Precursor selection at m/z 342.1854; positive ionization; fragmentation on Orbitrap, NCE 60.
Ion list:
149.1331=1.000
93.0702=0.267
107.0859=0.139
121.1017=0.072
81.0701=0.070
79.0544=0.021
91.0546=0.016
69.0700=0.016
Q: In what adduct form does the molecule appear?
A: [M+H]+
Q: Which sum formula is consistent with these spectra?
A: C16H27N3O3S
Q: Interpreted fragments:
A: 149.1331 C11H17+; 121.1017 C9H13+; 107.0859 C8H11+; 93.0702 C7H9+
Q: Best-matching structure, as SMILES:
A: CC12CC3CC(C1)CC(C(=O)N1CCN(S(N)(=O)=O)CC1)(C3)C2
